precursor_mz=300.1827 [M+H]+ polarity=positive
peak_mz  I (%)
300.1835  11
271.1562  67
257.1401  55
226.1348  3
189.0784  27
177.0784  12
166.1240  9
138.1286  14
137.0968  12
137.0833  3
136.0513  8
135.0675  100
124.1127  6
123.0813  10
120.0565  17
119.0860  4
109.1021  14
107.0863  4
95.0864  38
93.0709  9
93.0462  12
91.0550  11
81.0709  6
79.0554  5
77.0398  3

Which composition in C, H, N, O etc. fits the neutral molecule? C16H21N5O. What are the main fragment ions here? 271.1562 C15H19N4O+; 257.1401 C14H17N4O+; 135.0675 C6H7N4+. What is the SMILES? Cc1ccnc(-c2noc(C3CNCC34CCCCC4)n2)n1. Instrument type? Bruker timsTOF Pro 2. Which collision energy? 40 eV. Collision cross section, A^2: 177.4.
